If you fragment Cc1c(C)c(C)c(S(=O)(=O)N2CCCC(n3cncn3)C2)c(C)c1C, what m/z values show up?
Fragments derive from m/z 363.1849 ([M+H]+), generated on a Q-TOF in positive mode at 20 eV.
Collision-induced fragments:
• m/z=363.1853 intensity=56 ion=C18H27N4O2S+
• m/z=296.1515 intensity=7
• m/z=294.1526 intensity=100 ion=C16H24NO2S+
• m/z=215.0601 intensity=8
• m/z=211.0786 intensity=3 ion=C11H15O2S+
• m/z=147.1169 intensity=25 ion=C11H15+
